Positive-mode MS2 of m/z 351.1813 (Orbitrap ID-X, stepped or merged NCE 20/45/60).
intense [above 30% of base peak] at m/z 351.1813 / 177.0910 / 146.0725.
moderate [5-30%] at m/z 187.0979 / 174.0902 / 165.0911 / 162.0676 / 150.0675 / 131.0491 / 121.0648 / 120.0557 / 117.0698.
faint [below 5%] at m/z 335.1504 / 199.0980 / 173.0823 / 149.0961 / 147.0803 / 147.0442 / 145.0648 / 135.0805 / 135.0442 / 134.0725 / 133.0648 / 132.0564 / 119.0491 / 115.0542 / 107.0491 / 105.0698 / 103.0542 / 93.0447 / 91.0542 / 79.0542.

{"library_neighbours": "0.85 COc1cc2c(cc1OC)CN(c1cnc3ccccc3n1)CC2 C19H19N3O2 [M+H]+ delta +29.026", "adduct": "[M+H]+", "neutral_mass": "350.1743", "formula": "C20H22N4O2", "diagnostic_ions": "121.0648 = methoxybenzyl; 91.0542 = benzyl/tropylium", "smiles": "COc1cc2c(cc1OC)CN(c1nccn3nc(C4CC4)cc13)CC2"}
